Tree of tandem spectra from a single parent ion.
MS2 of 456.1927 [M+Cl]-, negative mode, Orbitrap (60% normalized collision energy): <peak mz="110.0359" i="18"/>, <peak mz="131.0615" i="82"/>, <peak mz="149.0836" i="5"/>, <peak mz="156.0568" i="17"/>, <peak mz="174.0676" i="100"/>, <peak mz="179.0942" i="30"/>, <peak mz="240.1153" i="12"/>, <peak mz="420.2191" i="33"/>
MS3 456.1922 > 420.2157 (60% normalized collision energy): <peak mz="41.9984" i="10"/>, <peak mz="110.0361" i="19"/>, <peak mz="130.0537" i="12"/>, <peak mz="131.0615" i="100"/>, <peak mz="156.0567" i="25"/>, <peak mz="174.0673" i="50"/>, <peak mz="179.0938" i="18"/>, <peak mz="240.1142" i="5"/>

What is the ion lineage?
C22H27ClN7O2- -(ClH)-> C22H26N7O2-
Q: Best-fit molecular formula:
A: C22H27N7O2
Q: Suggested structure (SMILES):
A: Cc1nc2c(C(=O)NC3CCCN(c4cc(N5CCOCC5)ncn4)C3)cccc2[nH]1
